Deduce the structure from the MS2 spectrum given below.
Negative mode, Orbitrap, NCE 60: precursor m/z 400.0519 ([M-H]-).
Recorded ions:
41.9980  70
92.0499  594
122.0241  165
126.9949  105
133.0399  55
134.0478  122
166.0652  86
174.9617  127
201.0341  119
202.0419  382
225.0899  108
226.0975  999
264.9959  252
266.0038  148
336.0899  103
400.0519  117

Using [M-H]-, the arithmetic 400.0519 + 1.0073 gives 401.0592 Da for M.
107 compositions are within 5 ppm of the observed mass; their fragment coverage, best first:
C10H20N5O6PS2 -0.2 ppm, 100%
C13H17ClN7O2PS +0.3 ppm, 100%
C11H20ClN5O5S2 -0.7 ppm, 100%
C18H16N3O4PS -1.8 ppm, 100%
C19H16ClN3O3S -2.3 ppm, 100%
Explained-intensity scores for C19H16ClN3O3S and C10H20N5O6PS2 are indistinguishable; the molecular formula is C19H16ClN3O3S (-2.3 ppm, RDBE 13).
The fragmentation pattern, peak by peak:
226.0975 C13H12N3O-, loss of C6H3ClO2S
201.0341 C7H9N2O3S-, loss of C12H6ClN
174.9617 C6H4ClO2S-, loss of C13H11N3O
133.0399 C7H5N2O-, loss of C12H10ClNO2S
92.0499 C6H6N-, loss of C13H9ClN2O3S
41.9980 CNO-, loss of C18H15ClN2O2S; cyanate
Fragment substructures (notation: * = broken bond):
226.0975 *Nc1ccc(C(=O)NCc2ccccn2)cc1
201.0341 *NC(=O)c1ccc(NS(*)(=O)=O)cc1
174.9617 *S(=O)(=O)c1cccc(Cl)c1
133.0399 *C(=O)NCc1ccccn1
This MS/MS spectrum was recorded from O=C(NCc1ccccn1)c1ccc(NS(=O)(=O)c2cccc(Cl)c2)cc1, which has the formula C19H16ClN3O3S.
